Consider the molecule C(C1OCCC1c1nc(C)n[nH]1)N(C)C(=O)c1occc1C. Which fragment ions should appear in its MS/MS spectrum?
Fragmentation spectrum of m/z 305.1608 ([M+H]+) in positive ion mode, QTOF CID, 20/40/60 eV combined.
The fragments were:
major [over 30%]	305.1626 [C15H21N4O3+], 166.0985 [C8H12N3O+], 109.0288 [C6H5O2+]
moderate [5 to 30%]	164.0829 [C8H10N3O+], 138.1033 [C7H12N3+], 136.0875 [C7H10N3+], 124.0873 [C6H10N3+], 122.0719 [C6H8N3+]
Collision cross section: 170.8
